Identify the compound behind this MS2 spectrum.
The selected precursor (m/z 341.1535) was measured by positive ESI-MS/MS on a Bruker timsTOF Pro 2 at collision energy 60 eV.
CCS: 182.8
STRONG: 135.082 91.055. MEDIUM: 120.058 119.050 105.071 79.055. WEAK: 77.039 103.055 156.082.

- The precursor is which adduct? [M+H]+
- Which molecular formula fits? C16H24N2O4S
- Candidate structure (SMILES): COc1ccc(CN(C)C(=O)CC2CS(=O)(=O)CCN2)cc1C
